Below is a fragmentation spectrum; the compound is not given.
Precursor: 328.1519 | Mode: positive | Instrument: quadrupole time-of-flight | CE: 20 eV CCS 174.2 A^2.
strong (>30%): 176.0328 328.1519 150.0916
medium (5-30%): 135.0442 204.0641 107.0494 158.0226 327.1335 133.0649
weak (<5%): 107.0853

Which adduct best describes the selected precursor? [M+Na]+. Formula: C17H23NO4. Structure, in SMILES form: CCOC1CC(OC(=O)c2ccc(C)[nH]c2=O)C12CCCC2.
